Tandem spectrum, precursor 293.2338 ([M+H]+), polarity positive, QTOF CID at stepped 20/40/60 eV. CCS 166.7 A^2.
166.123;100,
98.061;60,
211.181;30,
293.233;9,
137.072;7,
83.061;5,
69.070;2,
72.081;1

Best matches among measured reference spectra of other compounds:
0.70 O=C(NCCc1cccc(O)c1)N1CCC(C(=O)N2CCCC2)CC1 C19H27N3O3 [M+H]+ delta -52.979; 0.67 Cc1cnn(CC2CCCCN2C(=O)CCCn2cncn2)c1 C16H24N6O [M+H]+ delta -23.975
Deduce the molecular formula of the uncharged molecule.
C16H28N4O
What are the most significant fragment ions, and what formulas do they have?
211.181 C12H23N2O+; 166.123 C10H16NO+; 137.072 C7H9N2O+; 98.061 C5H8NO+; 83.061 C4H7N2+
What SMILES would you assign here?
Cc1cnn(CCC(=O)N(CCN(C)C)C2CCCC2)c1
